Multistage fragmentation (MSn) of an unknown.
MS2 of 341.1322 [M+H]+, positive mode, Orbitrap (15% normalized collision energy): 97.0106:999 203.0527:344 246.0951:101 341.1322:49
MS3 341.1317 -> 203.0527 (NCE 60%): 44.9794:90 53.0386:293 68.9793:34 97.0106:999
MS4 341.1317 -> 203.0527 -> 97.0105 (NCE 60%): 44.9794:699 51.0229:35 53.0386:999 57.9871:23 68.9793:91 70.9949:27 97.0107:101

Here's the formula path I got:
C19H21N2O2S+ -(C7H10N2O)-> C12H11OS+ -(C7H6O)-> C5H5S+
- what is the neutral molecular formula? C19H20N2O2S
- Proposed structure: c1ccc(OCCNCc2ccc(OCc3cccs3)cc2)nc1
